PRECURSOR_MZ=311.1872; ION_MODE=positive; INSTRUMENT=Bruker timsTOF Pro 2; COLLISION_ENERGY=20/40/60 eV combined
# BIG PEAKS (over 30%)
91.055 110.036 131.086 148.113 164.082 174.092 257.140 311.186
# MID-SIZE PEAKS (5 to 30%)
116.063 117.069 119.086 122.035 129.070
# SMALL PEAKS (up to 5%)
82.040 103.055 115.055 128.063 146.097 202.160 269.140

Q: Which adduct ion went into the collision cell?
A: [M+H]+
Q: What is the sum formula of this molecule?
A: C18H22N4O
Q: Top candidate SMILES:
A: O=C(Nc1cnn(CC2CC2)c1)N1CCc2ccccc2CC1
